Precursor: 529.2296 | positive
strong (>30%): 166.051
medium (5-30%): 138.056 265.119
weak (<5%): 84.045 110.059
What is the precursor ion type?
[2M+H]+
Mass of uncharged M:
264.1110
Which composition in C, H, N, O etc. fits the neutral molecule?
C13H16N2O4
Peak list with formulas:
265.119 C13H17N2O4+; 166.051 C8H8NO3+; 138.056 C7H8NO2+
Structure, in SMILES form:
Cc1cc(O)cc(=O)n1CC(=O)NC1C2COCC21
Name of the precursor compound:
2-(4-hydroxy-6-methyl-2-oxo-1,2-dihydropyridin-1-yl)-N-[(1R,5S,6R)-3-oxabicyclo[3.1.0]hexan-6-yl]acetamide
MS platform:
Bruker timsTOF Pro 2
Collision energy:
stepped 20/40/60 eV
CCS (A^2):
224.6
